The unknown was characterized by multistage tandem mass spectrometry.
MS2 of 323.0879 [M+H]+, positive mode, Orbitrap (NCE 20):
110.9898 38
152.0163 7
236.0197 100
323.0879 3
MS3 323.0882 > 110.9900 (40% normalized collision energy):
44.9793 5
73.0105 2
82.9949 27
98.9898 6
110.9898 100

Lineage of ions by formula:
C15H19N2O2S2+ -(C10H16N2OS)-> C5H3OS+
Neutral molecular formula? C15H18N2O2S2. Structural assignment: c1ccc(C(=O)NCC(c2cccs2)N2CCOCC2)s1.
